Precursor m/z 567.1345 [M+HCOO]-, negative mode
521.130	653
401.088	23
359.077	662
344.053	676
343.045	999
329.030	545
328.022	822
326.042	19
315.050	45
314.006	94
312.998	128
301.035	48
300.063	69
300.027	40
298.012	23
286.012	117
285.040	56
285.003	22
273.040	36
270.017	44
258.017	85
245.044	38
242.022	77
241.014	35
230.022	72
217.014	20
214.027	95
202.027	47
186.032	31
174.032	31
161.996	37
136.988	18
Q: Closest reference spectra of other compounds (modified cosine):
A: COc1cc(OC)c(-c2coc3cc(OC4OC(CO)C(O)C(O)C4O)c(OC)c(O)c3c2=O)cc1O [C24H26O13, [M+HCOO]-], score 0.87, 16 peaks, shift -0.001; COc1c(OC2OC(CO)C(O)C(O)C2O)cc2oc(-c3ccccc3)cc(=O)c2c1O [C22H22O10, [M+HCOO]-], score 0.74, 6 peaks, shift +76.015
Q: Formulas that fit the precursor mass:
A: C24H26O13 (-2.0 ppm), C27H29Cl2FO5 (-2.5 ppm), C16H28ClFN4O12 (-2.5 ppm), C23H27ClN4O6S (+4.4 ppm); 295 CHNOPSFCl formulas within 5 ppm
Q: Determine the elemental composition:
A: C24H26O13
Q: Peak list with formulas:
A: 521.130 C24H25O13-; 359.077 C18H15O8-; 344.053 C17H12O8-; 343.045 C17H11O8-; 286.012 C14H6O7-
Q: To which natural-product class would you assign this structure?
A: Shikimates and Phenylpropanoids; Isoflavonoids
Q: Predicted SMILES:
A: O(C)c1cc(-c2coc3cc(OC4OC(CO)C(O)C(O)C4O)c(OC)c(O)c3c2=O)cc(O)c1OC
Q: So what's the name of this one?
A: Iridin
Q: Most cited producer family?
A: Iridaceae
Q: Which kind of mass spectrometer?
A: Orbitrap ID-X, MSn scans merged into one pseudo-MS2
Q: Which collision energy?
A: NCE 15/20/40/60 merged
